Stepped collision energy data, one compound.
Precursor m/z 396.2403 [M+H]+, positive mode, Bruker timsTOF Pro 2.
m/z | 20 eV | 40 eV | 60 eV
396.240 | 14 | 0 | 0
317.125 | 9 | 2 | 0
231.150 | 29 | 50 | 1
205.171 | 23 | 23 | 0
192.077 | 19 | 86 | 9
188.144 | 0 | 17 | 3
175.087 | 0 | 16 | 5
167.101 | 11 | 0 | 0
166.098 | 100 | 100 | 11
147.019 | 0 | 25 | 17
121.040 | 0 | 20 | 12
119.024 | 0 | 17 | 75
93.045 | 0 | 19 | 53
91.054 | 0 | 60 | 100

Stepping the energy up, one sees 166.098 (C8H12N3O+) lose its lead to 91.054 (C7H7+).
FRAGMENTS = 231.150 C14H19N2O+; 205.171 C13H21N2+; 192.077 C9H10N3O2+; 188.144 C13H18N+; 175.087 C10H11N2O+; 166.098 C8H12N3O+; 147.019 C7H3N2O2+; 121.040 C6H5N2O+
FORMULA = C22H29N5O2
SMILES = C1C(CNC(=O)Nc2ccnc(C(=O)N(C)C)c2)CCCN1Cc1ccccc1
